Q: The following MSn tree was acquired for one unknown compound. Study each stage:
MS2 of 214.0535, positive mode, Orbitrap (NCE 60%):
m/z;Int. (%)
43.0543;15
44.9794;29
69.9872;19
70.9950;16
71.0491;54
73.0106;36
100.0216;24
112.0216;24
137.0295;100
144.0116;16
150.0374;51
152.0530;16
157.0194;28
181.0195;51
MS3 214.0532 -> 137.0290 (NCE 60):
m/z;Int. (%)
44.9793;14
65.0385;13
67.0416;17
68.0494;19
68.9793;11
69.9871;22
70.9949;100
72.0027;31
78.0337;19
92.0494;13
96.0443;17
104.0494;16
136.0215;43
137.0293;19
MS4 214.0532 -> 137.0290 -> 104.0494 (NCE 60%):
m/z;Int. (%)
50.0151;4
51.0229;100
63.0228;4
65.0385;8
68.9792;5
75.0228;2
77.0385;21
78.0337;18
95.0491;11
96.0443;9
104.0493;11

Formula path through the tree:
C9H12NO3S+ -(C2H5O3)-> C7H7NS+ -(HS)-> C7H6N+
Which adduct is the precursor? [M+H]+. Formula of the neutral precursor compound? C9H11NO3S. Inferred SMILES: Cc1nc(C2CCCO2)sc1C(=O)O.
